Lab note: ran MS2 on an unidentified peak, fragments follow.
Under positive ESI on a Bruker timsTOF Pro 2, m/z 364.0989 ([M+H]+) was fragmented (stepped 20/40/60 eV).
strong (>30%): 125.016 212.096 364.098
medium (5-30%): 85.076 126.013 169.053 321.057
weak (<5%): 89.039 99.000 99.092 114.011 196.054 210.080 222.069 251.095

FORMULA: C18H19Cl2N3O
SMILES: c1ccc(Cl)c(CC(=O)N2CCN(Cc3ccncc3Cl)CC2)c1
NAME: 2-(2-chlorophenyl)-1-{4-[(3-chloropyridin-4-yl)methyl]piperazin-1-yl}ethan-1-one
